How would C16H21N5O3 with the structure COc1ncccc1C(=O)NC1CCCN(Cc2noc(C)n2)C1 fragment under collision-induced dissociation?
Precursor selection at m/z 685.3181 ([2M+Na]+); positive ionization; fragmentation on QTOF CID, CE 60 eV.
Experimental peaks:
96.080 : 14%, 248.141 : 100%, 249.136 : 8%
CCS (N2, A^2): 252.1
